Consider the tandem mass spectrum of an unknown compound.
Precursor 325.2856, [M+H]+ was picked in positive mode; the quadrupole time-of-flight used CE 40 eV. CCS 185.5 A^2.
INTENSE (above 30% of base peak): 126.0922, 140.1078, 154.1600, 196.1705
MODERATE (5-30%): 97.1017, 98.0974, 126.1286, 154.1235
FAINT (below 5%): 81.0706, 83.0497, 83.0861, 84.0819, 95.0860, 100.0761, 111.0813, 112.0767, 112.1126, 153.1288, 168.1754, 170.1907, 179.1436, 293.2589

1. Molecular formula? C19H36N2O2
2. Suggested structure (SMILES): COCC1(CCNC(=O)N2CCC(CC(C)(C)C)C2(C)C)CC1
